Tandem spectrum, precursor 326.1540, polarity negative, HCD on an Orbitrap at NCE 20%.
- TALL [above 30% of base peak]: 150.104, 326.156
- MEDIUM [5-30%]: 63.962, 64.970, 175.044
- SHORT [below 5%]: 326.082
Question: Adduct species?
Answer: [M-H]-
Question: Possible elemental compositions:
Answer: C13H27FNO5P (+0.6 ppm), C15H25N3O3S (-1.2 ppm), C10H26ClN7OS (+1.4 ppm), C13H19F2N7O (-2.0 ppm), C15H23ClFN5 (-4.1 ppm); 17 CHNOPSFCl formulas within 5 ppm
Question: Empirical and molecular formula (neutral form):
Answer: C15H25N3O3S
Question: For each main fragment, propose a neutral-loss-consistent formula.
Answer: 175.044 C7H11O3S-; 150.104 C8H12N3-; 64.970 HO2S-; 63.962 O2S-
Question: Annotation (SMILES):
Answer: c1cc(C2CCCN(S(=O)(=O)CCC3CCCOC3)C2)[nH]n1
